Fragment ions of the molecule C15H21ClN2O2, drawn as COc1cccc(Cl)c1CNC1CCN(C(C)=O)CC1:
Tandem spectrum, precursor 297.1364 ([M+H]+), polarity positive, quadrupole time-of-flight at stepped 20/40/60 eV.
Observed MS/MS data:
89.0397 124
91.0552 46
99.0006 76
125.0164 727
127.0319 77
155.0272 999
297.1375 100
CCS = 165.6
